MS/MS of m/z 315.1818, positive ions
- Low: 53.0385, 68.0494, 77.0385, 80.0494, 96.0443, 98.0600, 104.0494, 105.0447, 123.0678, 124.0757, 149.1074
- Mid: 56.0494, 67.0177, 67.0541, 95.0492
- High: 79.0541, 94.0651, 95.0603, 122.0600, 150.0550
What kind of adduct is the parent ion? [M+H]+
Uncharged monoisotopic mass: 314.1743
Formula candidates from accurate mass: C17H22N4O2 (+0.8 ppm), C10H22N10S (-1.4 ppm), C11H28Cl2N6 (-2.3 ppm), C9H26N6O4S (+2.9 ppm), C15H27N2O3P (-4.5 ppm); 14 CHNOPSFCl formulas within 5 ppm
Candidate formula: C17H22N4O2
Major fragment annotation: 150.0550 C8H8NO2+; 122.0600 C7H8NO+; 95.0603 C5H7N2+; 95.0492 C6H7O+; 94.0651 C6H8N+
SMILES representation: CCc1cc(C(=O)N2CCC(Cc3cnn(C)c3)C2)cc(=O)[nH]1
MS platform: Orbitrap ID-X
Collision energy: NCE 60
